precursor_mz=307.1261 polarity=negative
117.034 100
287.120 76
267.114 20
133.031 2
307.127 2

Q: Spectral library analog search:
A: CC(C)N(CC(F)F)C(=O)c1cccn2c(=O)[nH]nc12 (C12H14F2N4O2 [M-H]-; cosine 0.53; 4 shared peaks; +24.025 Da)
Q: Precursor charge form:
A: [M-H]-
Q: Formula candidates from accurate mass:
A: C16H18F2N2O2 (-0.8 ppm), C13H19F3N2O3 (-4.5 ppm), C15H26Cl2O2 (+7.8 ppm), C10H21ClN6O3 (-9.7 ppm); 35 CHNOPSFCl formulas within 10 ppm
Q: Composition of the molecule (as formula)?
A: C16H18F2N2O2
Q: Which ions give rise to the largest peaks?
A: 287.120 C16H16FN2O2-; 267.114 C16H15N2O2-; 117.034 C8H5O-
Q: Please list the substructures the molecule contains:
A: amide, tertiary amine, benzene ring, pyrrolidine, furan
Q: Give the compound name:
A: N-{[1-(2,2-difluoroethyl)pyrrolidin-2-yl]methyl}-1-benzofuran-3-carboxamide
Q: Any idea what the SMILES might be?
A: O=C(NCC1CCCN1CC(F)F)c1coc2ccccc12
Q: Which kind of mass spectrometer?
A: Bruker timsTOF Pro 2
Q: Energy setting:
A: 20/40/60 eV combined
Q: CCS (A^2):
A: 170.6
